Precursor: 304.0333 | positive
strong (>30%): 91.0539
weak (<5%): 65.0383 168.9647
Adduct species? [M+H]+
Neutral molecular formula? C15H14BrNO
Interpreted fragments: 91.0539 C7H7+
Diagnostic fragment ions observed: 91.0539 = benzyl/tropylium
Compound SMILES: O=C(Cc1ccccc1Br)NCc1ccccc1
Instrument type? Orbitrap ID-X
Energy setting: 60% (normalized)
